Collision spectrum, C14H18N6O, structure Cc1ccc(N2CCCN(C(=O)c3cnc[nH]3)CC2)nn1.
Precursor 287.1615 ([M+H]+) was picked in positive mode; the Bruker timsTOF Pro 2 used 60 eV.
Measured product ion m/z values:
95.025 (100), 122.072 (76), 150.103 (27), 136.088 (17), 95.062 (14), 110.072 (10), 93.046 (9), 134.073 (5), 148.088 (4), 109.077 (3), 78.035 (2)
CCS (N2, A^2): 162.2
